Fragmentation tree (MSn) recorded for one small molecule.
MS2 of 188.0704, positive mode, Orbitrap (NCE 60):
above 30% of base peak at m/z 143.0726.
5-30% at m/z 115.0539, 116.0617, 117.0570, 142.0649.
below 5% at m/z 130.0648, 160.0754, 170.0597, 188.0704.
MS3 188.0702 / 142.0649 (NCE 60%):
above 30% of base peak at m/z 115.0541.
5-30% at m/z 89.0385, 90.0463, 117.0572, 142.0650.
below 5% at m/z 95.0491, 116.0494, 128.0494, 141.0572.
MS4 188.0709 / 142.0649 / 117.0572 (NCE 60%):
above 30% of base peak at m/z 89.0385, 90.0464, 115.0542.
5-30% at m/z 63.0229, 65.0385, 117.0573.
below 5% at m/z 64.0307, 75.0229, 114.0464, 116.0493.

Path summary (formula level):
C11H10NO2+, minus CH2O2 gives C10H8N+, minus C2H gives C8H7N+
Question: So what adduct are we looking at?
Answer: [M+H]+
Question: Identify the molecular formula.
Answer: C11H9NO2
Question: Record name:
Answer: 2-(QUINOLIN-3-YL)ACETIC ACID
Question: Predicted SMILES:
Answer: O=C(O)Cc1cnc2ccccc2c1
